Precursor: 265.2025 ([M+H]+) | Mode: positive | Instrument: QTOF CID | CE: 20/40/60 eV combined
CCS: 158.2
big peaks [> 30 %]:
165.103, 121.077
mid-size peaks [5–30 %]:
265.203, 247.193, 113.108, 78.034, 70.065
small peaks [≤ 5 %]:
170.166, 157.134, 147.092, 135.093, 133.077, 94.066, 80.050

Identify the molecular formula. C14H24N4O. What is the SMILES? CN1CCN(CC(O)CN(C)c2ccccn2)CC1.
